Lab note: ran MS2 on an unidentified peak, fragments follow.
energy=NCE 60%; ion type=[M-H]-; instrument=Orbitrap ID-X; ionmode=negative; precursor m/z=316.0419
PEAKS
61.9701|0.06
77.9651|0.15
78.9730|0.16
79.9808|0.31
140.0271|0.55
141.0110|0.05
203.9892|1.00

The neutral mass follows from [M-H]- as 316.0419 + 1.0073 = 317.0492 Da.
A 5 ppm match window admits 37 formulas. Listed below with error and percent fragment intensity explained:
C8H13F2N3O6S -0.4 ppm, 100%
C13H16ClNO4S +1.0 ppm, 100%
C12H16NO5PS +1.6 ppm, 100%
C11H12FN3O5S +3.2 ppm, 100%
C8H17Cl2N5O2S +3.7 ppm, 100%
Fragment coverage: C13H16ClNO4S equals C8H13F2N3O6S. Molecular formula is C13H16ClNO4S (+1.0 ppm, RDBE 6).
Can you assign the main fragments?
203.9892 C7H7ClNO2S-, loss of C6H8O2
79.9808 H2NO2S-, loss of C13H13ClO2
78.9730 HNO2S-, loss of C13H14ClO2
77.9651 NO2S-, loss of C13H15ClO2
61.9701 NOS-, loss of C13H15ClO3
The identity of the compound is c1(Cl)ccc(S(=O)(=O)NCC2(C(=O)O)CCC2)c(C)c1, formula C13H16ClNO4S.
